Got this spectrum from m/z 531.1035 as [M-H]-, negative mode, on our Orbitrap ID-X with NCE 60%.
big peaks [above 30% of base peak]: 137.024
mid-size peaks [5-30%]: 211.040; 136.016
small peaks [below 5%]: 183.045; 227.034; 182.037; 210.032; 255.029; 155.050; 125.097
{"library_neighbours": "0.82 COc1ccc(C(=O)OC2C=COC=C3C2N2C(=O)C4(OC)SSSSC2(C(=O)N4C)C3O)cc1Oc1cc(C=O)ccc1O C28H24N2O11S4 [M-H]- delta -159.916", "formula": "C27H20N2O10", "fragments": "211.040 C13H7O3-, 183.045 C12H7O2-, 137.024 C7H5O3-, 136.016 C7H4O3-", "class": "Benzenoids > Benzene and substituted derivatives > Diphenylethers", "name": "Dethiosecoemestrin", "smiles": "COc1ccc(C(=O)OC2C=COC=C3C=C4C(=O)N(C)C(=O)C(=O)N4C32)cc1Oc1cc(C=O)ccc1O", "main_genus": "Aspergillus"}
